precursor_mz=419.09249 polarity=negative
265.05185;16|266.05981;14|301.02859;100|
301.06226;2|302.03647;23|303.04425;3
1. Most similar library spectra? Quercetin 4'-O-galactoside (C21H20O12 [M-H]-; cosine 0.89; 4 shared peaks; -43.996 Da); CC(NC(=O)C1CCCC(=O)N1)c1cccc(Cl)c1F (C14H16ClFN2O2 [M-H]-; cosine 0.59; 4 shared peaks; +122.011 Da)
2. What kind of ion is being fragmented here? [M+HCOO]-
3. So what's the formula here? C18H16ClFN4O2
4. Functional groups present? aniline nitrogen, benzene ring, pyrimidine, aryl fluoride, aryl chloride
5. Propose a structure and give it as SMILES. Nc1cc2c(Nc3ccc(F)c(Cl)c3)ncnc2cc1OC1CCOC1
6. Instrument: Orbitrap ID-X
7. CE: NCE 60
